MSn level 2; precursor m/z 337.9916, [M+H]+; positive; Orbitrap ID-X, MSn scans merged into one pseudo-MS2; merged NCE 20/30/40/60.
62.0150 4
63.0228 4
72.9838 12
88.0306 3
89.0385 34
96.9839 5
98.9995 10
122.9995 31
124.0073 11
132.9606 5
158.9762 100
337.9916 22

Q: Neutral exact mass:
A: 336.9843
Q: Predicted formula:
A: C14H9Cl2N3OS
Q: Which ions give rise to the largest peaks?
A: 158.9762 C7H5Cl2+; 124.0073 C7H5Cl+; 122.9995 C7H4Cl+; 89.0385 C7H5+; 88.0306 C7H4+
Q: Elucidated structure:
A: O=c1nc(SCc2ccc(Cl)c(Cl)c2)nc2ccccn12
